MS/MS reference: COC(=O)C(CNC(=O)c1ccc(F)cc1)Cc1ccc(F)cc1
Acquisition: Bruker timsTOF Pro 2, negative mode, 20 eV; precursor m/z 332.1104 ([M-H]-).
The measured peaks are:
mass/charge    height
121.0459       0.071
138.0364       1.000
149.0409       0.684
179.0514       0.073
181.0671       0.634
300.0840       0.031
